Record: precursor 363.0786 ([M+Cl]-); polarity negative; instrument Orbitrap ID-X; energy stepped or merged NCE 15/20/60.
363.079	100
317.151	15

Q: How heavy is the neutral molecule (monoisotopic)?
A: 328.1106
Q: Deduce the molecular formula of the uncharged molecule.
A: C15H16N6OS
Q: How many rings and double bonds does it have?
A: 11
